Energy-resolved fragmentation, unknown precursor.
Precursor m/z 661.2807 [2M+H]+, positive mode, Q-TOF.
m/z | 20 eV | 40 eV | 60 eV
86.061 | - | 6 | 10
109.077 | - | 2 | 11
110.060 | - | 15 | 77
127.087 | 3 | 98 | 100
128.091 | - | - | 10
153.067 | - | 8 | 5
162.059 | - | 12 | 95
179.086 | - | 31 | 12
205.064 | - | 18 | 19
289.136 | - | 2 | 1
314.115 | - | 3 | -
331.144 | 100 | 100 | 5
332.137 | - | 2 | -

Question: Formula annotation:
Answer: C13H22N4O4S
Question: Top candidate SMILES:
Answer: CCc1noc(C)c1NC(=O)NC1CCCN(S(C)(=O)=O)C1
